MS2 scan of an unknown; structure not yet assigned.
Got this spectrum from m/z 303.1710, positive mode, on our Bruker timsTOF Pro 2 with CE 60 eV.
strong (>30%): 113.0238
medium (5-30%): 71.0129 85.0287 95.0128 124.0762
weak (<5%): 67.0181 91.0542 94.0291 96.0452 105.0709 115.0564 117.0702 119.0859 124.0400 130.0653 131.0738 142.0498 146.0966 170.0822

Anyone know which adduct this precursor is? [M+H]+. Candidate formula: C17H22N2O3. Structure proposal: c12ccccc1CN(CCCNC(=O)C1CC1C(=O)O)CC2.
